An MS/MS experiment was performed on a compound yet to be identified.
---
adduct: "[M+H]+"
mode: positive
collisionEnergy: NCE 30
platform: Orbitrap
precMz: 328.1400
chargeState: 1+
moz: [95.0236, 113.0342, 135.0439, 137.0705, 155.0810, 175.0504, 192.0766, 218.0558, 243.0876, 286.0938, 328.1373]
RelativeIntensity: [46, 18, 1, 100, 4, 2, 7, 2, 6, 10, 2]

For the [M+H]+ case the neutral comes to 328.1400 - 1.0073 = 327.1327 Da.
Within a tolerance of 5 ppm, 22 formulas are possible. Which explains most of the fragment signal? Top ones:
C12H21F3N3O2P +1.1 ppm, 95%
C16H17N5O3 -1.3 ppm, 100%
C11H18ClN9O +1.3 ppm, 91%
C10H18N9O2P +1.9 ppm, 100%
C13H18FN5O4 -4.8 ppm, 91%
Result: C16H17N5O3 (-1.3 ppm, RDBE 11). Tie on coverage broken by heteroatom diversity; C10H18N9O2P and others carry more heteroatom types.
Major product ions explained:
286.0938 C13H12N5O3+, loss of propene (C3H6)
192.0766 C9H10N3O2+, loss of C7H8N2O
137.0705 C7H9N2O+, loss of C9H9N3O2
95.0236 C4H3N2O+, loss of C12H15N3O2
Record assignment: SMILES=COc1cccc(-c2nnc(NC(=O)c3ccnn3C(C)C)o2)c1; formula=C16H17N5O3
